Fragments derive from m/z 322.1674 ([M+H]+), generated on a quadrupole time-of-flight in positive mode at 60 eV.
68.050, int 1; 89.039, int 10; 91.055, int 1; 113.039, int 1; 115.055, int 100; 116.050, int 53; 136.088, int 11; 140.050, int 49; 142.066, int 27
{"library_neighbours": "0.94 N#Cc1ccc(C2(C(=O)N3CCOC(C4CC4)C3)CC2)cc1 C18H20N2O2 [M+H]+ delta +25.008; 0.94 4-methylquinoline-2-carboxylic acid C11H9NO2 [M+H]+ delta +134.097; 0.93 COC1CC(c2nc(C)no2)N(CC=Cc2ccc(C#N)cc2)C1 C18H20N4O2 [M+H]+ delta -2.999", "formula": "C18H19N5O", "fragments": "142.066 C10H8N+; 140.050 C10H6N+; 136.088 C7H10N3+; 116.050 C8H6N+; 115.055 C9H7+", "smiles": "C1CCC(NC(=O)C2(c3cccc(C#N)c3)CC2)c2nc(C)nn21"}
